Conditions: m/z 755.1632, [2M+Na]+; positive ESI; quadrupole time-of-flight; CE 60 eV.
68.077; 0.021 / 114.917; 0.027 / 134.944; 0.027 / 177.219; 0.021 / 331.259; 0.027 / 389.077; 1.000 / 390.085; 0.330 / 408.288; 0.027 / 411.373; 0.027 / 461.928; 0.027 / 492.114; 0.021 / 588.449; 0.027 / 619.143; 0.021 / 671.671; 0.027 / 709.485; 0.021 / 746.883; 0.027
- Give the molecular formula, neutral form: C17H19FN2O2S2
- Precursor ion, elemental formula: C34H38F2N4NaO4S4+
- Functional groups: sulfonamide; benzene ring; thiazole; aryl fluoride
- Any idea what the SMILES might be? O=S(=O)(c1csc(-c2ccc(F)cc2)n1)N(C1CCCC1)C1CC1
